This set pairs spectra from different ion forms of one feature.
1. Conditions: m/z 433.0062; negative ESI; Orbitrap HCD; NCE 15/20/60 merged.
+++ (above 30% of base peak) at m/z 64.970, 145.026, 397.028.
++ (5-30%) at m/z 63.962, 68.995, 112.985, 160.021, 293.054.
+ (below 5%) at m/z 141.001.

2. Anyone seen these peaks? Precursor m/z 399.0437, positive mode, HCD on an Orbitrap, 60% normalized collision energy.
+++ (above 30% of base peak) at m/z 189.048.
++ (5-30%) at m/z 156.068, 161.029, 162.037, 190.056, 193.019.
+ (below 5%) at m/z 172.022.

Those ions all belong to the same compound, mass 398.0368 from 433.0062 as [M+Cl]-; 398.0364 from 399.0437 as [M+H]+.
Question: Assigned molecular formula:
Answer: C17H13F3N2O2S2
Question: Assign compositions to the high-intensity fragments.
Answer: from the [M+Cl]- precursor, 397.028 C17H12F3N2O2S2-
Question: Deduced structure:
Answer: c1cc(CNS(=O)(=O)c2ccccc2C(F)(F)F)cc(-c2ccsc2)n1
